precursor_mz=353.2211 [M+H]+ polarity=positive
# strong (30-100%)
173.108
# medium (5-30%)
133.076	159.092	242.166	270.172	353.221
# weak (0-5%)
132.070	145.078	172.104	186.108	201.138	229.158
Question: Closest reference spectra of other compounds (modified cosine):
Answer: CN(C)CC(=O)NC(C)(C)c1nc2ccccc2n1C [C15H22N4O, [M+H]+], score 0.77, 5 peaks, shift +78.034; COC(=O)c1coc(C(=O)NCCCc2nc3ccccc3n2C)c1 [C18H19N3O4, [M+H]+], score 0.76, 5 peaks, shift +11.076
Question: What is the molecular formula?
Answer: C18H24N8
Question: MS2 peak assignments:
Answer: 270.172 C15H20N5+; 173.108 C11H13N2+; 159.092 C10H11N2+
Question: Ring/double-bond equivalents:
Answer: 11
Question: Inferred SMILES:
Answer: CC1CN(Cc2cnnn2C)c2ccccc2N(Cc2cnnn2C)C1
Question: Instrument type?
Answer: Bruker timsTOF Pro 2
Question: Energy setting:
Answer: stepped 20/40/60 eV
